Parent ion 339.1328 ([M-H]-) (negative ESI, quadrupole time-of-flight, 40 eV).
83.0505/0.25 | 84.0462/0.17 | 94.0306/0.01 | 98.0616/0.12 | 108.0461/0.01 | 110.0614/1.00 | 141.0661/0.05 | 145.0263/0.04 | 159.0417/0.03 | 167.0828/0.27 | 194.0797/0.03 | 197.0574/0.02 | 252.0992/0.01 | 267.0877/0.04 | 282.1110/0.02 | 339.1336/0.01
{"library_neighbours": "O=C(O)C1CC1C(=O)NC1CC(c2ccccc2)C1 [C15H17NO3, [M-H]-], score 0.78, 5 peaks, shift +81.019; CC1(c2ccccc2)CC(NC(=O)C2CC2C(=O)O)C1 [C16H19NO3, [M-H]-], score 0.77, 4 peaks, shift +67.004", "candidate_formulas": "C8H21F4N6O2P (+0.3 ppm), C17H19F3N2O2 (+0.6 ppm), C16H30Cl2OS (+1.9 ppm); 61 CHNOPSFCl formulas within 10 ppm", "formula": "C17H19F3N2O2", "fragments": "167.0828 C8H11N2O2-, 110.0614 C6H8NO-, 83.0505 C5H7O-", "smiles": "CNC(=O)C1(C(=O)NC2CC(c3ccc(C(F)(F)F)cc3)C2)CC1"}
